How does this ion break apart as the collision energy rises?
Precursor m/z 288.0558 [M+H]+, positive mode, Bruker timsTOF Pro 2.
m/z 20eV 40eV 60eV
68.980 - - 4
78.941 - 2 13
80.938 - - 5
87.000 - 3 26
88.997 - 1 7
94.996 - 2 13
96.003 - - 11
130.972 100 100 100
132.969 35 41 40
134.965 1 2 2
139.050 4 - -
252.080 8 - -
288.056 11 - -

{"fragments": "130.972 C5H4ClS+; 96.003 C5H4S+; 94.996 C5H3S+", "formula": "C11H14ClN3O2S", "smiles": "NC(=O)C1CN(Cc2ccc(Cl)s2)CC1C(N)=O"}
